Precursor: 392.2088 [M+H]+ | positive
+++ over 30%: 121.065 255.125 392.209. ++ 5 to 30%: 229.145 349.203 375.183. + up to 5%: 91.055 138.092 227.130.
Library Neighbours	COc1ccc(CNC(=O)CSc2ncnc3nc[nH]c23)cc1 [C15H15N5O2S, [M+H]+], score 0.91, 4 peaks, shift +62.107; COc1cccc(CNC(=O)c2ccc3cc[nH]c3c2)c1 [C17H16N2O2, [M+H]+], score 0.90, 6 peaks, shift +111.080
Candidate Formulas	C22H25N5O2 (+1.8 ppm), C20H30N3O3P (-2.4 ppm), C12H32ClFN7O2P (-3.2 ppm); 64 CHNOPSFCl formulas within 10 ppm
Formula	C22H25N5O2
Fragments	255.125 C14H15N4O+; 229.145 C13H17N4+; 121.065 C8H9O+
Smiles	c1cccc(-c2nc(C3CCCN(C(=O)NCc4ccccc4OC)C3)n[nH]2)c1
Instrument	Bruker timsTOF Pro 2
Collision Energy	20 eV
Ccs	189.5
